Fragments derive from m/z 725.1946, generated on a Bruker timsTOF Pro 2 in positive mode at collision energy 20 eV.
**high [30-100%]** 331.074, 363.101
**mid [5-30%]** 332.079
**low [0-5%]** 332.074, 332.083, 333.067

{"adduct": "[2M+H]+", "formula": "C17H18N2O5S", "fragments": "363.101 C17H19N2O5S+"}
